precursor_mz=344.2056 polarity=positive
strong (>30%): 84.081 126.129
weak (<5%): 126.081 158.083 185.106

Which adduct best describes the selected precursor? [M+Na]+. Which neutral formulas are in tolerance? C16H27N5O2 (-0.3 ppm), C11H28ClN9 (+2.4 ppm), C13H28FN5O3 (-3.9 ppm), C15H32ClN3O2 (-6.0 ppm), C14H26F3N5 (+7.3 ppm); 9 CHNOPSFCl formulas within 10 ppm. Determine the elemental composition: C16H27N5O2. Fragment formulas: 158.083 C8H11N2Na+, 126.129 C8H16N+, 84.081 C5H10N+. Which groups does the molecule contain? amide; tertiary amine; piperidine; pyrazole. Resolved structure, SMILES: CCNC(=O)Cn1ccc(NC(=O)C2CCCCN2C(C)C)n1. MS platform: Bruker timsTOF Pro 2. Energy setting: 60 eV. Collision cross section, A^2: 187.6.
